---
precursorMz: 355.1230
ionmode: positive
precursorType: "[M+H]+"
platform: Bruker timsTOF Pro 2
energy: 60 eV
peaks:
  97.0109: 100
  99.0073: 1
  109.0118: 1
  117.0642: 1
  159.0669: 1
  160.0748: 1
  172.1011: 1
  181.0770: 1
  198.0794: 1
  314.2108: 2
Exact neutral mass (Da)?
354.1150
Write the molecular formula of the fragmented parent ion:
C18H19N4O2S+
Assign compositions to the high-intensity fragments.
97.0109 C5H5S+
Peak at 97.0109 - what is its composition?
C5H5S+
Which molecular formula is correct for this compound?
C18H18N4O2S
What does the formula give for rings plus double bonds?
12
Structural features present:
amide; alcohol; benzene ring; thiophene
Deduced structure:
O=C(c1cn(Cc2cccs2)nn1)N1CCc2ccccc2C1CO
